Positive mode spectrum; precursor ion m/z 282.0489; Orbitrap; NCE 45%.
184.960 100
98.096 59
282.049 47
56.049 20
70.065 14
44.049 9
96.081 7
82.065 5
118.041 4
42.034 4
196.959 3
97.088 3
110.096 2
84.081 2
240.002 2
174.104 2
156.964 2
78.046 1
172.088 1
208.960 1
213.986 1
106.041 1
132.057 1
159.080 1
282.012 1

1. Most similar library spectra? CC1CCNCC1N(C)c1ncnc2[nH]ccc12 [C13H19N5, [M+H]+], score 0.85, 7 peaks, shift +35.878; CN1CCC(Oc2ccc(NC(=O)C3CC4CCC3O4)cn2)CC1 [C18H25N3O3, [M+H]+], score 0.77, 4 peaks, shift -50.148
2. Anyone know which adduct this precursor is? [M+H]+
3. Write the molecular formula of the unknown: C13H16BrNO
4. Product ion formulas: 184.960 C7H6BrO+, 118.041 C8H6O+, 98.096 C6H12N+, 96.081 C6H10N+, 82.065 C5H8N+, 70.065 C4H8N+, 56.049 C3H6N+, 44.049 C2H6N+
5. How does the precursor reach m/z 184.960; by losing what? C6H11N
6. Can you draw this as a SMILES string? Brc1ccc2c(c1)CCC1(CCNCC1)O2
